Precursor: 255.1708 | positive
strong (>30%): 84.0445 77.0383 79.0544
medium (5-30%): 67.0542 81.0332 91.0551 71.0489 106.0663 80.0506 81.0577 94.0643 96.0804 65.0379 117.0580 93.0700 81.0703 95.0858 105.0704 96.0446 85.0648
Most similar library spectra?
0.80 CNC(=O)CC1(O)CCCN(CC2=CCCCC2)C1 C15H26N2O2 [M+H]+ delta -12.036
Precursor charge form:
[M+H]+
Candidate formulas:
C13H22N2O3 (+1.9 ppm), C11H24F2N2S (+2.7 ppm), C8H23ClN6O (+5.3 ppm), C11H19FN6 (-7.9 ppm); 8 CHNOPSFCl formulas within 10 ppm
Elemental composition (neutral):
C13H22N2O3
Interpreted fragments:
84.0445 C4H6NO+; 81.0332 C5H5O+; 79.0544 C6H7+; 77.0383 C6H5+; 67.0542 C5H7+
Identify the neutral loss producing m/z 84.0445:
C9H17NO2
SMILES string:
CC(C)C(=O)NC1CCC(=O)NC1C1CCCO1
Which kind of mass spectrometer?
Bruker timsTOF Pro 2
Collision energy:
60 eV
Collision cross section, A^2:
160.8
